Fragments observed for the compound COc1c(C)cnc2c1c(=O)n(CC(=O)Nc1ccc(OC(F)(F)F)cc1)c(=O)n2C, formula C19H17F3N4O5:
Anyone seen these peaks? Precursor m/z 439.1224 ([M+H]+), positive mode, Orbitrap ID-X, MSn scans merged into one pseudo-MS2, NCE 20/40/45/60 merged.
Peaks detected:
65.038|13%[C5H5+] 94.065|20%[C6H8N+] 177.066|28% 178.061|33%[C8H8N3O2+] 179.081|33% 206.092|12%[C10H12N3O2+] 207.064|27% 222.087|51%[C10H12N3O3+] 234.087|100%[C11H12N3O3+] 252.098|25% 262.082|83%[C12H12N3O4+] 439.122|64%[C19H18F3N4O5+]
